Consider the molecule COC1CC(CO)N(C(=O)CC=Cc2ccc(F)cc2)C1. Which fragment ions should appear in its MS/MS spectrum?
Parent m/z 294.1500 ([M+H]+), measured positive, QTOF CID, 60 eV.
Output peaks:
67.042 | 4 <C4H5N+>
80.050 | 8 <C5H6N+>
82.065 | 17 <C5H8N+>
83.030 | 6
89.038 | 2
100.077 | 10 <C5H10NO+>
109.045 | 61 <C7H6F+>
115.055 | 100
125.038 | 3 <C10H5+>
133.046 | 56 <C9H6F+>
135.061 | 49 <C9H8F+>
145.045 | 6 <C10H6F+>
Ion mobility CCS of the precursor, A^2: 167.1
